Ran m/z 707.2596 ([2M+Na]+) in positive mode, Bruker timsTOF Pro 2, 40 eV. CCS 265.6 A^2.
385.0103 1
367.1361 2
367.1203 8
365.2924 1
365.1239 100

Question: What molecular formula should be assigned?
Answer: C16H23ClN2O4
Question: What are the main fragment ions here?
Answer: 365.1239 C16H23ClN2NaO4+
